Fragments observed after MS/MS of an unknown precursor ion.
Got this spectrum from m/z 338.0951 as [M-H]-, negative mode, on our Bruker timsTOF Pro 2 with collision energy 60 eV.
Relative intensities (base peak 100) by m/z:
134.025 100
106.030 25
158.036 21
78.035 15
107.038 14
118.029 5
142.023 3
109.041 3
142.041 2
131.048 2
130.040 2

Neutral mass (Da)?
339.1031
Parent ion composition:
C15H14F2N3O4-
For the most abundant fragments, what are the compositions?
158.036 C8H4N3O-; 134.025 C7H4NO2-; 107.038 C6H5NO-; 106.030 C6H4NO-; 78.035 C5H4N-
Composition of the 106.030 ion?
C6H4NO-
What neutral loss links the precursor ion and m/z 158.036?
C7H10F2O3
Determine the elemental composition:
C15H15F2N3O4
What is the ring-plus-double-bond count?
9
Detected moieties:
amide; alcohol; benzene ring
Which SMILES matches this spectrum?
C1CC1c1nc(COc2ccc(NC(=O)C(F)(F)CO)cc2)no1
